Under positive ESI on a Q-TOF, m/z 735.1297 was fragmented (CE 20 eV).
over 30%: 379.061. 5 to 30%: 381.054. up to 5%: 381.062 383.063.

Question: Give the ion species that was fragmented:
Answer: [2M+Na]+
Question: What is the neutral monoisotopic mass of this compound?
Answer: 356.0710
Question: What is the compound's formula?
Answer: C14H17ClN4O3S
